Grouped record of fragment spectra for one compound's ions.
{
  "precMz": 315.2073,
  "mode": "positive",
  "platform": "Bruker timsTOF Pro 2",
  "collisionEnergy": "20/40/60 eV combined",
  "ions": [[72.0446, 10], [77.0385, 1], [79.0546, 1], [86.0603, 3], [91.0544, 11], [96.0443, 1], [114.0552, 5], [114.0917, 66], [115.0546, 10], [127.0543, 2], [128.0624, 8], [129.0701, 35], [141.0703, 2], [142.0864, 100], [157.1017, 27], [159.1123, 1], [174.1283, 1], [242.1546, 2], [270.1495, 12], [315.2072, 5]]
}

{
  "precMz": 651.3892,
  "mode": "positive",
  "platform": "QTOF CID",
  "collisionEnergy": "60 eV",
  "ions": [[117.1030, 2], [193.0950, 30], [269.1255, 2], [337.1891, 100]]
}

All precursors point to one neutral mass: 314.2000 from 315.2073 as [M+H]+; 314.2000 from 651.3892 as [2M+Na]+.
formula	C19H26N2O2
fragments	from the [M+H]+ precursor, 270.1495 C17H20NO2+; 157.1017 C12H13+; 142.0864 C7H12NO2+; 129.0701 C10H9+; 114.0917 C6H12NO+
smiles	CCNC(=O)CCCC(=O)N1CC2(CCC2)C1c1ccccc1
